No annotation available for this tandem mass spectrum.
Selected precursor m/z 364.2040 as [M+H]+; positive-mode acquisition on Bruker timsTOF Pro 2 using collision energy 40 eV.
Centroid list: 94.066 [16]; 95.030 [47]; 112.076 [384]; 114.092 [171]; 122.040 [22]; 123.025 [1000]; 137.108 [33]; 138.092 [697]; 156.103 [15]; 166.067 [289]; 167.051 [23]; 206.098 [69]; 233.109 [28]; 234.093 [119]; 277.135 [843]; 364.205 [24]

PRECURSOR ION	C19H27FN3O3+
NEUTRAL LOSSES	C4H9NO (morpholine) to 277.135
FORMULA	C19H26FN3O3
GROUPS	amide, tertiary amine, benzene ring, piperidine, morpholine, aryl fluoride
SMILES	O=C(NCCN1CCOCC1)C1CCCN(C(=O)c2ccc(F)cc2)C1
NAME	1-(4-fluorobenzoyl)-N-[2-(morpholin-4-yl)ethyl]piperidine-3-carboxamide
